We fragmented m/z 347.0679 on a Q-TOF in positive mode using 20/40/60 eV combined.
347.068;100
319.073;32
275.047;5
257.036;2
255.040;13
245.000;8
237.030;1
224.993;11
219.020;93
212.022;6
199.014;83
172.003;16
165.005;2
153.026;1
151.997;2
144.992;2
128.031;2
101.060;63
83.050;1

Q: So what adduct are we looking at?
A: [M+H]+
Q: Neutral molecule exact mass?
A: 346.0599
Q: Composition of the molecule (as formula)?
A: C14H13F3N2O3S
Q: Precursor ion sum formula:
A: C14H14F3N2O3S+
Q: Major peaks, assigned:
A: 319.073 C13H14F3N2O2S+; 255.040 C11H9F2N2OS+; 101.060 C5H9O2+
Q: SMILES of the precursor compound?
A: FC(F)(F)c1cccc2sc(NC(=O)C3OCCOC3C)nc12
Q: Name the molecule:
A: rac-(2R,3R)-3-methyl-N-[4-(trifluoromethyl)-1,3-benzothiazol-2-yl]-1,4-dioxane-2-carboxamide
